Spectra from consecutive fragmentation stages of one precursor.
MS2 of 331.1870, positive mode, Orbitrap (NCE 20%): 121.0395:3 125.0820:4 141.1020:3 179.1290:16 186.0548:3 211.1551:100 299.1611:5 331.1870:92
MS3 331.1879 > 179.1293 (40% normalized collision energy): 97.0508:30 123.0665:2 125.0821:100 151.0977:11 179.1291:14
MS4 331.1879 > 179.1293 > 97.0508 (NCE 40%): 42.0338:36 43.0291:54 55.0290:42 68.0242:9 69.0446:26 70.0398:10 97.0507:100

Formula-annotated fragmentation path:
C16H23N6O2+ -(C7H8N2O2)-> C9H15N4+
ADDUCT: [M+H]+
FORMULA: C16H22N6O2
SMILES: CCn1c(C(=O)Nc2ccccn2)nnc1N1CCC(OC)CC1
